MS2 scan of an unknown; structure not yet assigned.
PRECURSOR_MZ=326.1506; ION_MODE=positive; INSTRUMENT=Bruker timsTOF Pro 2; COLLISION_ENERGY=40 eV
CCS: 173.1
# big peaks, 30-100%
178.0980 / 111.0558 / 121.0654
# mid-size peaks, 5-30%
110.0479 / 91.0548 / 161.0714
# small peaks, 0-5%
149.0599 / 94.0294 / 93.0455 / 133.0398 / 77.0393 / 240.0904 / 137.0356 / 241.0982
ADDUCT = [M+H]+
PRECURSOR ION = C18H20N3O3+
FORMULA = C18H19N3O3
GROUPS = amide, methoxy, nitrile, benzene ring, pyridine
NAME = N-[3-(3-cyanopropoxy)pyridin-2-yl]-2-(3-methoxyphenyl)acetamide
SMILES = COc1cccc(CC(=O)Nc2ncccc2OCCCC#N)c1
